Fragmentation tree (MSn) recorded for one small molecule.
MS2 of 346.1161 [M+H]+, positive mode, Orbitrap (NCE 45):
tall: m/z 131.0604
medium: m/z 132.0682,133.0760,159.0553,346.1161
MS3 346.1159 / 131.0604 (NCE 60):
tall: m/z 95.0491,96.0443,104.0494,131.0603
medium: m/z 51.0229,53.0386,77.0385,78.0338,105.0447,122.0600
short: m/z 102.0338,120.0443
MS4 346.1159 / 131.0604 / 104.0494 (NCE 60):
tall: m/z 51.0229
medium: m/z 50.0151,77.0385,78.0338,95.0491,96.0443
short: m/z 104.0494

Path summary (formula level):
C18H15F3N3O+, minus C10H8F3NO gives C8H7N2+, minus CHN gives C7H6N+
{"formula": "C18H14F3N3O", "smiles": "O=C(Cc1c[nH]c2ncccc12)N1CCc2c1cccc2C(F)(F)F"}
